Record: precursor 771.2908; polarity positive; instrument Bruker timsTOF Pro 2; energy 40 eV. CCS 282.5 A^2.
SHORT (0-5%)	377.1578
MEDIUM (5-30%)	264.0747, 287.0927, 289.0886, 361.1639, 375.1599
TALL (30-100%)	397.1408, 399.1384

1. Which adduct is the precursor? [2M+Na]+
2. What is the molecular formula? C19H23ClN4O2
3. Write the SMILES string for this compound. CC1CCCCN1C(=O)c1ccc(NCc2noc(C3CC3)n2)cc1Cl
